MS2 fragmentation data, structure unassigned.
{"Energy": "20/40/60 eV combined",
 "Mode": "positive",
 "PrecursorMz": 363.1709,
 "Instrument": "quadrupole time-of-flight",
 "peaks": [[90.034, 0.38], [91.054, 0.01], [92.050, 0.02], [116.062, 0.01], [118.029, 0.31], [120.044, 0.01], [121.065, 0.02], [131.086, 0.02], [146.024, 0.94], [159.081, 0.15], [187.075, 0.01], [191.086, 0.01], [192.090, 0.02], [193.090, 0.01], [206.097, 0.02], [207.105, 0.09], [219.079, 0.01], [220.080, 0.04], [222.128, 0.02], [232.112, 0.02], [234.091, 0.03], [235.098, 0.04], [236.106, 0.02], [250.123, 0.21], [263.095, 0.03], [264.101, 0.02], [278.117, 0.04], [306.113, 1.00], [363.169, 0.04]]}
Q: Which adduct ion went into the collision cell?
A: [M+H]+
Q: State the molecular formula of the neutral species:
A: C22H22N2O3
Q: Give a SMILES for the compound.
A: Cc1ccc2c(CC(=O)Nc3cccc(C(=O)NC4CC4)c3)coc2c1C
Q: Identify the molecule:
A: N-cyclopropyl-3-[2-(6,7-dimethyl-1-benzofuran-3-yl)acetamido]benzamide
